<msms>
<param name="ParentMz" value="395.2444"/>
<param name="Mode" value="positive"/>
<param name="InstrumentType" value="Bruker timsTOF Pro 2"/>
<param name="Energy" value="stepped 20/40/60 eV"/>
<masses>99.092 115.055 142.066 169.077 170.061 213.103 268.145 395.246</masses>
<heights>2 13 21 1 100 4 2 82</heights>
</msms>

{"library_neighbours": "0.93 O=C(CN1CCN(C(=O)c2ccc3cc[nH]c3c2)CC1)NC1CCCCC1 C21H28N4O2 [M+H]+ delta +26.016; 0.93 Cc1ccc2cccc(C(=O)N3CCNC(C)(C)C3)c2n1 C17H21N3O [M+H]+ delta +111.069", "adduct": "[M+H]+", "neutral_mass": "394.2369", "formula": "C23H30N4O2", "fragments": "213.103 C13H13N2O+, 170.061 C11H8NO+, 142.066 C10H8N+", "smiles": "C(=O)(CN1CCN(C(=O)c2cccc3ccc(C)nc23)CC1)NC1CCCCC1"}
